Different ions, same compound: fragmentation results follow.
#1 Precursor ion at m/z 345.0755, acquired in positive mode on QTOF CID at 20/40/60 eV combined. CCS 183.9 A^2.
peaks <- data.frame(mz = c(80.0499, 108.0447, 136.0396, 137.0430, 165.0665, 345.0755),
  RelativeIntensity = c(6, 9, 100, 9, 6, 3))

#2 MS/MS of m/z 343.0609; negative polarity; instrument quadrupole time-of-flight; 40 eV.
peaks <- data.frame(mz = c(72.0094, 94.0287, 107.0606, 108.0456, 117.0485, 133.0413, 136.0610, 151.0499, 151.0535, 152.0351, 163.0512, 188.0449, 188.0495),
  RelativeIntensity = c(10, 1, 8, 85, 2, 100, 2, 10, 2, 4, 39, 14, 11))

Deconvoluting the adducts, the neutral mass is 344.0682 from 345.0755 as [M+H]+; 344.0682 from 343.0609 as [M-H]-.
{"formula": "C16H13ClN4O3", "fragments": "from the [M+H]+ precursor, 165.0665 C8H9N2O2+; 136.0396 C7H6NO2+; 108.0447 C6H6NO+; 80.0499 C5H6N+", "smiles": "Cc1ccc(C(=O)NCc2nc(-c3ccc(Cl)cc3)no2)c(=O)[nH]1", "name": "N-{[3-(4-chlorophenyl)-1,2,4-oxadiazol-5-yl]methyl}-6-methyl-2-oxo-1,2-dihydropyridine-3-carboxamide"}
